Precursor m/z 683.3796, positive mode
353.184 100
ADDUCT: [2M+Na]+
FORMULA: C19H26N2O3
FRAGMENTS: 353.184 C19H26N2NaO3+
INSTRUMENT: Bruker timsTOF Pro 2
COLLISION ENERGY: 40 eV
CCS: 257.9
